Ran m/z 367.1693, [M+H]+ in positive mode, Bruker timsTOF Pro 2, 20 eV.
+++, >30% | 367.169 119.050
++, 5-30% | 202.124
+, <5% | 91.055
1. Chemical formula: C18H26N2O4S
2. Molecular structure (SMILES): N1(C(=O)c2ccc(C)cc2)CCC(NS(=O)(=O)CC2CCCO2)CC1
